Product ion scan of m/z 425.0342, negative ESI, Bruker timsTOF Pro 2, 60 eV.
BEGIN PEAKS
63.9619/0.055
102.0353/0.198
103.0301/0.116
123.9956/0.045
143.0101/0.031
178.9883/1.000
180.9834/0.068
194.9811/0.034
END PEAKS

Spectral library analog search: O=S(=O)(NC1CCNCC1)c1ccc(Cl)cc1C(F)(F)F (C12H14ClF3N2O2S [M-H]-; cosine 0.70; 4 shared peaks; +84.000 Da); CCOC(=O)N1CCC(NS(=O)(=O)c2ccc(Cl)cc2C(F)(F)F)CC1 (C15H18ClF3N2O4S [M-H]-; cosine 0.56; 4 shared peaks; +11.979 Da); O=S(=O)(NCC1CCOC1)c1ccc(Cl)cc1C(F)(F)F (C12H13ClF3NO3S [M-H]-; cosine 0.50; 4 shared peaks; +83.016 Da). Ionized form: [M-H]-. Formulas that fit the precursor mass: C19H14ClF3N2O2S (-0.4 ppm), C19H8F2N4O6 (+0.7 ppm), C20H7FN8OS (-7.7 ppm); 327 CHNOPSFCl formulas within 10 ppm. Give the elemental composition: C19H14ClF3N2O2S. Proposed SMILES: O=S(=O)(NC(c1ccccc1)c1ccccn1)c1ccc(Cl)cc1C(F)(F)F.
